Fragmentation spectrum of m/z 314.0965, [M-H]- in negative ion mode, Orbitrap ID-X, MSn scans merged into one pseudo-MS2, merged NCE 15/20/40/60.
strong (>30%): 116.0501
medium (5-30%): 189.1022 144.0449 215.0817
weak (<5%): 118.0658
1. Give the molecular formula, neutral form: C16H17N3O2S
2. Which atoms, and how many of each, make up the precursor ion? C16H16N3O2S-
3. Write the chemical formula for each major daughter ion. 215.0817 C12H11N2O2-, 189.1022 C11H13N2O-, 144.0449 C9H6NO-, 116.0501 C8H6N-
4. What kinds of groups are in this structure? amide, urea, benzene ring, thiophene
5. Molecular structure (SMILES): CCNC(=O)C1Cc2ccccc2N1C(=O)Nc1cccs1
